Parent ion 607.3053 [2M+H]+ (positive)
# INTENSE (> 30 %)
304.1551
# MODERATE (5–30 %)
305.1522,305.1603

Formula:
C15H18FN5O
Q: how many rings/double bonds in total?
9
MS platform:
Bruker timsTOF Pro 2
Collision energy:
20 eV
CCS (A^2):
245.7
